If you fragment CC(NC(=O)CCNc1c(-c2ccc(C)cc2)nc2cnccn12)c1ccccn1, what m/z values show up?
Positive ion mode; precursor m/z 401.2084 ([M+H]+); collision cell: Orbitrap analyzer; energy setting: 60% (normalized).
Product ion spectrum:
30-100% | 237.1135 [C14H13N4+] 198.1024 196.0867 [C12H10N3+] 106.0648 [C7H8N+] 106.0396 97.0393
5-30% | 235.0979 [C14H11N4+] 225.1134 [C13H13N4+] 224.1059 222.0901 221.0821 [C13H9N4+] 210.1025 [C13H12N3+] 209.0947 [C13H11N3+] 132.0804 124.0502 79.0288
